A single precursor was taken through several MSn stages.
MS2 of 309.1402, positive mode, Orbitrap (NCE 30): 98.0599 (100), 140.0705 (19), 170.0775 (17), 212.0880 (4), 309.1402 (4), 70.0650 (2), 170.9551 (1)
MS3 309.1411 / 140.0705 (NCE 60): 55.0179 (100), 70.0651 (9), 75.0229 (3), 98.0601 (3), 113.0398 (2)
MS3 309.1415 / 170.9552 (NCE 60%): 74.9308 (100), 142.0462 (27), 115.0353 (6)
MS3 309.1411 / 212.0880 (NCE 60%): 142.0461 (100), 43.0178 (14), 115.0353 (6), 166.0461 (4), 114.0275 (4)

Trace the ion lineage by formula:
C16H19F2N2O2+, minus C9H9F2N gives C7H10NO2+
C16H19F2N2O2+, minus C5H7NO gives C11H12F2NO+
ADDUCT	[M+H]+
FORMULA	C16H18F2N2O2
SMILES	O=C1CCCC(CC(=O)N2CCCc3cc(F)c(F)cc32)N1
